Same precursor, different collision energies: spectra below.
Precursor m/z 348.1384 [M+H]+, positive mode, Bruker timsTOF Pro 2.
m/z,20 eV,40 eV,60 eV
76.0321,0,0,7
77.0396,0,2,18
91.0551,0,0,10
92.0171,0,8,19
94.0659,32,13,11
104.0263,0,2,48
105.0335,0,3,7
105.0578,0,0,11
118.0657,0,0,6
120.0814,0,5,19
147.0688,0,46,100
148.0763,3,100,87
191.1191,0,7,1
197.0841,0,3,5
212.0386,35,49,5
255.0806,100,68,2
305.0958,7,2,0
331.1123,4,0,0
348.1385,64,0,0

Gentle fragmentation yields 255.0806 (C11H15N2O3S+) as the main ion, while stronger fragmentation makes 147.0688 (C9H9NO+) the main ion.
Formula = C17H21N3O3S
Smiles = CC1c2cccn2CCN1C(=O)c1ccc(S(=O)(=O)N(C)C)cc1
